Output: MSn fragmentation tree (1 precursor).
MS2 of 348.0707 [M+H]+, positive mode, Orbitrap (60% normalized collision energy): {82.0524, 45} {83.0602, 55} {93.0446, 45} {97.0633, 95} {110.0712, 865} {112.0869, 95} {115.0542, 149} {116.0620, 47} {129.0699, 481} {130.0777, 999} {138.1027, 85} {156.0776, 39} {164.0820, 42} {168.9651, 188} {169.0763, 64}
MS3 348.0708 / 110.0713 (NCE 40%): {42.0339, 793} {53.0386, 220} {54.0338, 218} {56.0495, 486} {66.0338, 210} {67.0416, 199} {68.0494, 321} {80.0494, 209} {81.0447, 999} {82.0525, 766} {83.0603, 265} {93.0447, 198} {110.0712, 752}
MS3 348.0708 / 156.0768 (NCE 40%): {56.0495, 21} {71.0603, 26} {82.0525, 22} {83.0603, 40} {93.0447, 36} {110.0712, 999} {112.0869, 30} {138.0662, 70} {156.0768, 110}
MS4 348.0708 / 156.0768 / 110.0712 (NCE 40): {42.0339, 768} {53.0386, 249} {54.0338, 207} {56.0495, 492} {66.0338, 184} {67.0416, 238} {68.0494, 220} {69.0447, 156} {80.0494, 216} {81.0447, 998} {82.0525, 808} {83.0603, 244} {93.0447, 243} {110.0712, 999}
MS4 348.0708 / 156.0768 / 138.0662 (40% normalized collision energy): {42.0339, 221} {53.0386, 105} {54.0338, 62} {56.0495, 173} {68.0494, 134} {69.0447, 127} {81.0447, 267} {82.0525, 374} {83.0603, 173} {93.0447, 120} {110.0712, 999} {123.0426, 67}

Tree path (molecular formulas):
C16H19BrN3O+, minus C11H11BrO gives C5H8N3+
FORMULA: C16H18BrN3O
SMILES: CN(C(=O)C1(Cc2ccccc2Br)CC1)c1ccn(C)n1
